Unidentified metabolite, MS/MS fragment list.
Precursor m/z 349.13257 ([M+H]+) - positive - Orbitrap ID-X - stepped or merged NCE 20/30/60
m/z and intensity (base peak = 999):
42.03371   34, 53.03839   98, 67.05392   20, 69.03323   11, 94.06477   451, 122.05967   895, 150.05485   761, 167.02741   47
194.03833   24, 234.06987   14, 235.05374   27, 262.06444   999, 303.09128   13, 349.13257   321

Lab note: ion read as [M+H]+, so M = 349.13257 - 1.0073 = 348.1253 Da.
Tolerance 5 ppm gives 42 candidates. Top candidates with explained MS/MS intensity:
C15H22ClFN2O4 +0.2 ppm, 100%
C14H22FN2O5P +0.7 ppm, 100%
C16H20N4O3S -0.9 ppm, 100%
No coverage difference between C16H20N4O3S and C15H22ClFN2O4 was observed; formula = C16H20N4O3S (-0.9 ppm, RDBE 9).
Fragment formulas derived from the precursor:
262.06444 C12H12N3O2S+, loss of morpholine (C4H9NO)
167.02741 C7H7N2OS+, loss of C9H14N2O2
150.05485 C8H8NO2+, loss of C8H13N3OS
122.05967 C7H8NO+, loss of C9H13N3O2S
94.06477 C6H8N+, loss of C10H13N3O3S
53.03839 C4H5+, loss of C12H16N4O3S
42.03371 C2H4N+, loss of C14H17N3O3S
Structural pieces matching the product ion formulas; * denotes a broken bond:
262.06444 *Cc1csc(NC(=O)c2oc(C3CC3)nc2C)n1
150.05485 *C(=O)c1oc(C2CC2)nc1C
122.05967 *c1oc(C2CC2)nc1C
Verdict: Cc1nc(C2CC2)oc1C(=O)Nc1nc(CN2CCOCC2)cs1 (formula C16H20N4O3S).
